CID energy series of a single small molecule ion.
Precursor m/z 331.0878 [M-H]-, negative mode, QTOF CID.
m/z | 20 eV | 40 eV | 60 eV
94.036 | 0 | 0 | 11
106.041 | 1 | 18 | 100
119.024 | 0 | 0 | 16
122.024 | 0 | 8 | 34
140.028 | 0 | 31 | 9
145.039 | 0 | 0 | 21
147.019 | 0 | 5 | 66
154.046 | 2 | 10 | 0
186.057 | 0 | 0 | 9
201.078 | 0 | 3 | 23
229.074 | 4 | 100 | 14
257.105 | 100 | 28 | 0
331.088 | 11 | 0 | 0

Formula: C15H16N4O3S
Smiles: Cc1cc(N)nc(SCC(=O)Nc2ccc3c(c2)OCCO3)n1
Name: 2-[(4-amino-6-methylpyrimidin-2-yl)sulfanyl]-N-(2,3-dihydro-1,4-benzodioxin-6-yl)acetamide
